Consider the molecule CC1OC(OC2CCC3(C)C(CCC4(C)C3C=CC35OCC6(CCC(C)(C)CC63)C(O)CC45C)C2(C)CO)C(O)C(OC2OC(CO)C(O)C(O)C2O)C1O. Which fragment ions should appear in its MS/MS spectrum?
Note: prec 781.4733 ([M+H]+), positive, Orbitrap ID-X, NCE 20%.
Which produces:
m/z            intensidade    atribuição
75.0440        50             C3H7O2+
85.0283        23             C4H5O2+
145.0498       26             C6H9O4+
187.1491       26             C14H19+
239.1799       21             C18H23+
251.1788       23             C19H23+
253.1960       38             C19H25+
407.3311       27             C29H43O+
419.3330       30             C30H43O+
437.3444       67
455.3541       100            C30H47O3+
